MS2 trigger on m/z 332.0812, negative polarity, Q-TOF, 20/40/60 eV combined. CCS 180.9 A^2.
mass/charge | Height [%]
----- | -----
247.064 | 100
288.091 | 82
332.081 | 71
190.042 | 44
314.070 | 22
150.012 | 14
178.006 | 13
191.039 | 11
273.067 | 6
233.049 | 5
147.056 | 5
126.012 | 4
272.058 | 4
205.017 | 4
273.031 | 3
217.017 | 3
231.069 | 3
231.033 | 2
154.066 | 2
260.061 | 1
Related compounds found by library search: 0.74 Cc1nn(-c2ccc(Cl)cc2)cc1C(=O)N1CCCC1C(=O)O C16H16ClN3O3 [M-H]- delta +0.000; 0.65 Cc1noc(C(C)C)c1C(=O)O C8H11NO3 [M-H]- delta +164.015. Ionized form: [M-H]-. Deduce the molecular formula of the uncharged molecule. C16H16ClN3O3. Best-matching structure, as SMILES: C(=O)(c1cn(-c2ccc(Cl)cc2)nc1C)N(CC(=O)O)C1CC1.
